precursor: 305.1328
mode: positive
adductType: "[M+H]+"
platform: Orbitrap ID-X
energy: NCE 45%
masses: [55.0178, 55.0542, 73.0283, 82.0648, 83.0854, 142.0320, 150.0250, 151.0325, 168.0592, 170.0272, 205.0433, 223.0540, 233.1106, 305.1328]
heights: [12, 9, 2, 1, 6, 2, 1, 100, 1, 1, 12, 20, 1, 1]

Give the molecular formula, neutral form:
C16H20N2O2S
Connectivity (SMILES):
OC(=O)CCSc1nc2ccccc2n1C1CCCCC1
